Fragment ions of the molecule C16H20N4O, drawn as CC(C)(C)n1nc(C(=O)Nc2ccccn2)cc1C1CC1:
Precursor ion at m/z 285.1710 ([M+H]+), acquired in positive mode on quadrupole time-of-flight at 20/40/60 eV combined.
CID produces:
**large (> 30 %)** 285.1720 [C16H21N4O+] / 229.1092 [C12H13N4O+] / 135.0561 [C7H7N2O+]
**medium (5–30 %)** 211.0989 [C12H11N4+] / 191.1188 [C11H15N2O+] / 95.0612 [C5H7N2+] / 78.0354 [C5H4N+] / 77.0398
